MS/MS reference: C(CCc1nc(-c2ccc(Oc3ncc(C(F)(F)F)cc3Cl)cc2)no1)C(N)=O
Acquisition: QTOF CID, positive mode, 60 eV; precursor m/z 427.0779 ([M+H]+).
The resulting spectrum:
peak_mz|INTENSITY %
86.060|100
90.034|5
114.055|4
117.046|5
118.053|4
130.066|2
132.068|4
171.056|3
179.982|2
185.072|6
209.046|2
272.009|15
314.029|8
CCS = 204.4
